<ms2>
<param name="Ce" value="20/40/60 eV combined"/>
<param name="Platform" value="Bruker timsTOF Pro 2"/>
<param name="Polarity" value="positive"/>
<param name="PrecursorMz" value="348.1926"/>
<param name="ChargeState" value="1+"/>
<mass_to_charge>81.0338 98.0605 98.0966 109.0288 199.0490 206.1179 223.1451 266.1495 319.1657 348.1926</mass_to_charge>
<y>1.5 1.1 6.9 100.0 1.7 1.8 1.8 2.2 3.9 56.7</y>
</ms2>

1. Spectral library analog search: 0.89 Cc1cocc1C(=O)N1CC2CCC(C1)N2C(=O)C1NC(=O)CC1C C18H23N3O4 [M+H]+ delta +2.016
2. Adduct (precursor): [M+H]+
3. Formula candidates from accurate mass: C18H25N3O4 (+2.4 ppm), C15H29ClF3NO2 (+4.1 ppm), C19H26FN3S (+6.3 ppm), C13H23F2N7O2 (-8.1 ppm); 34 CHNOPSFCl formulas within 10 ppm
4. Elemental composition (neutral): C18H25N3O4
5. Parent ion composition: C18H26N3O4+
6. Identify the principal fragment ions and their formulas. 319.1657 C17H23N2O4+, 109.0288 C6H5O2+, 98.0966 C6H12N+
7. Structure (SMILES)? Cc1cocc1C(=O)N1CC(NC(=O)C2(C)CNC(=O)C2)C(C)(C)C1
8. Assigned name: N-[4,4-dimethyl-1-(4-methylfuran-3-carbonyl)pyrrolidin-3-yl]-3-methyl-5-oxopyrrolidine-3-carboxamide
